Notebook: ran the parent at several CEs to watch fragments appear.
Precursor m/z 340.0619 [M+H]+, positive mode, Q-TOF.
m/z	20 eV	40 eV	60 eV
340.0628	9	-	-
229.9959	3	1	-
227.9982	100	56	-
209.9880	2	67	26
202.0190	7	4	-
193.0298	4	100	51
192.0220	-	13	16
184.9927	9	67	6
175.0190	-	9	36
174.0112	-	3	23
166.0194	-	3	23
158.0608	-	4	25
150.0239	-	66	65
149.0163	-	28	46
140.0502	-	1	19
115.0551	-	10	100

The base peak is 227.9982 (C10H8Cl2NO+) when the collision energy is low and 115.0551 (C9H7+) when it is high.
- Assigned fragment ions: 227.9982 C10H8Cl2NO+, 209.9880 C10H6Cl2N+, 192.0220 C10H7ClNO+, 184.9927 C9H7Cl2+, 174.0112 C10H5ClN+, 158.0608 C10H8NO+, 150.0239 C9H7Cl+, 149.0163 C9H6Cl+
- Anyone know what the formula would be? C15H15Cl2N3O2
- What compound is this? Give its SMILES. Cc1noc(C)c1NC(=O)N1CCc2c(ccc(Cl)c2Cl)C1
